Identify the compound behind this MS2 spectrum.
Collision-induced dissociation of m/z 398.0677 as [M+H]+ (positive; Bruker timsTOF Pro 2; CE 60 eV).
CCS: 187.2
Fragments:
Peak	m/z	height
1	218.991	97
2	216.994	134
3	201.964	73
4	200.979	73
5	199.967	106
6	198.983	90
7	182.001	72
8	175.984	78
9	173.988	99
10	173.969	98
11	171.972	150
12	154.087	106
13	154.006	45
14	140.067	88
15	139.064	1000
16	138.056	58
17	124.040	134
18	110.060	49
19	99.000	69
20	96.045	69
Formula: C17H17Cl2N3O4
Groups: amide; methoxy; aniline nitrogen; benzene ring; aryl chloride
Smiles: c1(NCC(=O)Nc2cc(OC)ccc2OC)cc(C(N)=O)c(Cl)cc1Cl
